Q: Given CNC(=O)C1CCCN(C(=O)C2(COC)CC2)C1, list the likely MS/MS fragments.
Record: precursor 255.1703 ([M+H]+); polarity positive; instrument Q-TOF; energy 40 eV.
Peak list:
Big peaks (>30%) at m/z 81.0340 [C5H5O+], 82.0292 [C4H4NO+], 82.0656 [C5H8N+], 83.0496 [C5H7O+], 84.0813 [C5H10N+], 110.0604 [C6H8NO+], 124.0761 [C7H10NO+], 138.0917 [C8H12NO+], 164.1074 [C10H14NO+], 166.1230 [C10H16NO+], 223.1444 [C12H19N2O2+].
Mid-size peaks (5-30%) at m/z 113.0602 [C6H9O2+].
Ion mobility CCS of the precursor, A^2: 155.0
